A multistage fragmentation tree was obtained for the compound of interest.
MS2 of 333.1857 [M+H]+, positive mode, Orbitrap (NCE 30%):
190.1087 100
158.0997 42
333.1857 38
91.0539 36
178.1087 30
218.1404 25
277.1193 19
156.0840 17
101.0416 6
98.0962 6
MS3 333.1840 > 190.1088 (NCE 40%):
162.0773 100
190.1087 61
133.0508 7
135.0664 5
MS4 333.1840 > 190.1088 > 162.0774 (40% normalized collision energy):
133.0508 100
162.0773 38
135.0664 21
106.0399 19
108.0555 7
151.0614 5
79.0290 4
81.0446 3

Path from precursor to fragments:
C16H25N6S+ -(C7H13NS)-> C9H12N5+ -(C2H4)-> C7H8N5+
{"formula": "C16H24N6S", "smiles": "Cn1cnc2c(N3CCCN(C4CCSCC4)CC3)ncnc21"}
